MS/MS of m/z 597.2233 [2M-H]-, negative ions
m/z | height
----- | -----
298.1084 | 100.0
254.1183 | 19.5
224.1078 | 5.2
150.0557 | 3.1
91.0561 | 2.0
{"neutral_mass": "299.1158", "formula": "C17H17NO4", "precursor_ion": "C34H33N2O8-", "fragments": "298.1084 C17H16NO4-, 254.1183 C16H16NO2-, 224.1078 C15H14NO-, 150.0557 C8H8NO2-", "rdbe": "10", "smiles": "COc1ccc(C(=O)NCCc2cccc(C(=O)O)c2)cc1", "instrument": "Bruker timsTOF Pro 2", "collision_energy": "40 eV", "ccs": "234.2"}
